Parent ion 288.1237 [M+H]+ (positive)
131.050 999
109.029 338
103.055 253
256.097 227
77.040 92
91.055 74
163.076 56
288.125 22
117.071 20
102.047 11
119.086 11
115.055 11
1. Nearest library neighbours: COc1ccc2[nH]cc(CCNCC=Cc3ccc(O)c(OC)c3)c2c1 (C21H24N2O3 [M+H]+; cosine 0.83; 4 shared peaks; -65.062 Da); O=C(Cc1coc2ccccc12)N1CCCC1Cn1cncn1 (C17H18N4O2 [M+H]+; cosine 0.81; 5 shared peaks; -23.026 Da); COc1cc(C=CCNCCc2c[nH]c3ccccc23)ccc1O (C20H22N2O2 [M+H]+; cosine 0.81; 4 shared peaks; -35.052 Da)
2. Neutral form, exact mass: 287.1158
3. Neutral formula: C16H17NO4
4. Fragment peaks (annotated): 131.050 C9H7O+, 109.029 C6H5O2+, 103.055 C8H7+
5. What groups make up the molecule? ester, amide, methoxy, benzene ring, furan
6. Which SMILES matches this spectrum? COC(=O)c1ccc(CCNC(=O)c2occc2C)cc1
7. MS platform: Bruker timsTOF Pro 2
8. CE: 20/40/60 eV combined
9. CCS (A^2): 166.2
